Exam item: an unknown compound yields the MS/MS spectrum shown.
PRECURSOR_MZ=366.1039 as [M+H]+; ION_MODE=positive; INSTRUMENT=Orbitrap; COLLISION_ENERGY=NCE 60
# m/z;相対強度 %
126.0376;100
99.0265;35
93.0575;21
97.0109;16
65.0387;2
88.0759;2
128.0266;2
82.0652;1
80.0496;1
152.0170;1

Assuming [M+H]+, what neutral mass results? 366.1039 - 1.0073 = 365.0966 Da.
Formula: C17H20ClN3O2S, +0.4 ppm, RDBE 9 (one of 58 candidates at 5 ppm).
Annotated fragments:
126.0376 C6H8NS+, loss of C11H13ClN2O2
99.0265 C5H7S+, loss of C12H14ClN3O2
97.0109 C5H5S+, loss of C12H16ClN3O2
93.0575 C6H7N+, loss of C11H14ClN2O2S
Formula C17H20ClN3O2S - structure O=C(NCC(c1cccs1)N1CCOCC1)Nc1cccc(Cl)c1.
